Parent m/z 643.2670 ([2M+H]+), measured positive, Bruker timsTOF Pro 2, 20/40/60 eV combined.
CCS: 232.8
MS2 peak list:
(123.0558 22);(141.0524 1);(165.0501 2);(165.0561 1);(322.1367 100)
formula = C16H17F2N3O2
precursor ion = C32H35F4N6O4+
fragments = 123.0558 C6H7N2O+
smiles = Cc1nn(C)cc1C(=O)N1CC(O)CC1c1cc(F)ccc1F
name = 5-(2,5-difluorophenyl)-1-(1,3-dimethyl-1H-pyrazole-4-carbonyl)pyrrolidin-3-ol
